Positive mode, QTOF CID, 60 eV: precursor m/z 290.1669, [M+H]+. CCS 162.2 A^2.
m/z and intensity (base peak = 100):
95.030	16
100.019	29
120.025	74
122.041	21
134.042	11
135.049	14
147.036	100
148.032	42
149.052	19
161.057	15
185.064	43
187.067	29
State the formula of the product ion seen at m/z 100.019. C7H2N+. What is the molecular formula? C16H20FN3O. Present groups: tertiary amine; aniline nitrogen; nitrile; benzene ring; morpholine; pyrrolidine; aryl fluoride. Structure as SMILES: CC1CN(c2ccc(F)cc2C#N)CC1N1CCOCC1.
